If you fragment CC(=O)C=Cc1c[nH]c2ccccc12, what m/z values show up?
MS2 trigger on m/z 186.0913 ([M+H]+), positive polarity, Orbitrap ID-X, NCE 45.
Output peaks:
#Product m/z  abundance [%]
43.0177  100
69.0332  9
130.0650  12
141.0698  8
143.0728  64
144.0807  42
158.0964  8
167.0731  20
168.0809  41
186.0915  8
